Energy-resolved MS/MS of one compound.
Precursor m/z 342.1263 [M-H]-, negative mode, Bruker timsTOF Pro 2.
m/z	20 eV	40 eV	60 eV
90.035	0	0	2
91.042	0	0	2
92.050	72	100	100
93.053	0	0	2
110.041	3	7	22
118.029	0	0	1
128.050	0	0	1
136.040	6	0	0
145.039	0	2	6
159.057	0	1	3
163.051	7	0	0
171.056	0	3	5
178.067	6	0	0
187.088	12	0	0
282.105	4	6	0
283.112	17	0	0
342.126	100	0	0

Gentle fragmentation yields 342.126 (C18H17FN3O3-) as the main ion, while stronger fragmentation makes 92.050 (C6H6N-) the main ion.
What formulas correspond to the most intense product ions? 187.088 C11H11N2O-; 110.041 C6H5FN-; 92.050 C6H6N-. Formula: C18H18FN3O3. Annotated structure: CN(Cc1ncccc1C(=O)O)C1CCN(c2ccccc2F)C1=O.
